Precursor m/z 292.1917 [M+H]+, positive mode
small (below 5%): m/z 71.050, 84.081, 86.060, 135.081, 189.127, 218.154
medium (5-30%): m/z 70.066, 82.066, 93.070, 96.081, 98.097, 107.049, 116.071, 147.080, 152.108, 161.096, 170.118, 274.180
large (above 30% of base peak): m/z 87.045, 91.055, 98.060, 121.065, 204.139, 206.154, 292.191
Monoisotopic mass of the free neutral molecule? 291.1834. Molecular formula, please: C17H25NO3. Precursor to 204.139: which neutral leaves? C4H8O2. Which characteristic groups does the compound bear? carboxylic acid, methoxy, tertiary amine, benzene ring, piperidine. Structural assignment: COc1ccccc1CC1CCN(CCCC(=O)O)CC1. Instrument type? Bruker timsTOF Pro 2. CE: 40 eV.
